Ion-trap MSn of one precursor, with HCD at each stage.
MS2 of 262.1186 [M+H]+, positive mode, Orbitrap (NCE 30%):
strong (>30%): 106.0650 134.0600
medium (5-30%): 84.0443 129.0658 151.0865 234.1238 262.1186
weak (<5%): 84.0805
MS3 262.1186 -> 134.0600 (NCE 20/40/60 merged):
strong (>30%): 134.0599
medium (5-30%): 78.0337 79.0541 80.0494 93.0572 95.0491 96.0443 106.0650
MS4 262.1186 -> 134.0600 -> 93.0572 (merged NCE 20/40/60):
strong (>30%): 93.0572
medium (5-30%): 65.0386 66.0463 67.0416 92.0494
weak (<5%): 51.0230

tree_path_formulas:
C13H16N3O3+ -(C5H8N2O2)-> C8H8NO+ -(C2HO)-> C6H7N+
FORMULA: C13H15N3O3
SMILES: C(CC(=O)NC1CCC(=O)NC1=O)c1cccnc1
